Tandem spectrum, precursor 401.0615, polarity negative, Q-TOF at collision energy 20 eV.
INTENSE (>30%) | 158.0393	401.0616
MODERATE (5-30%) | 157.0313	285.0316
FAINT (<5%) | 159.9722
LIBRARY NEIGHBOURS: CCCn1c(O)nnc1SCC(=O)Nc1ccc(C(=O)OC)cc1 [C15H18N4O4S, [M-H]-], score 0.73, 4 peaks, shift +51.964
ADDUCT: [M-H]-
FORMULA: C16H20Cl2N4O2S
RDBE: 8
SMILES: CCCn1c(O)nnc1SC(C(=O)Nc1cc(Cl)ccc1Cl)C(C)C
